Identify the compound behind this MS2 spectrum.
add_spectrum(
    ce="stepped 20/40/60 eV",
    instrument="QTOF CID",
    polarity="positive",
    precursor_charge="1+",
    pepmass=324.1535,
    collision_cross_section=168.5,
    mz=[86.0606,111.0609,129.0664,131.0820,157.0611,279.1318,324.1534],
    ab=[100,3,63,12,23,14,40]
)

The [M+H]+ assignment implies a neutral mass of 324.1535 - 1.0073 = 323.1462 Da.
Taking C13H20F3N3O3 from the 35 candidates at 10 ppm (+1.7 ppm error, RDBE 4).
Peak-by-peak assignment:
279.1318 C12H18F3N2O2+, loss of formamide (or NH3 + CO) (CH3NO)
157.0611 C6H9N2O3+, loss of C7H12F3N
131.0820 C5H11N2O2+, loss of C8H10F3NO
129.0664 C5H9N2O2+, loss of C8H12F3NO
86.0606 C4H8NO+, loss of C9H13F3N2O2
Candidate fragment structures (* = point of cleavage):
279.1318 *C1CN(C(=O)NC(C2CCCC2)C(F)(F)F)CCO1
157.0611 *C(=O)N1CCOC(C(N)=O)C1
131.0820 *N1CCOC(C(N)=O)C1
129.0664 *N1CCOC(C(N)=O)C1
So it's NC(=O)C1CN(C(=O)NC(C2CCCC2)C(F)(F)F)CCO1, which fits C13H20F3N3O3.
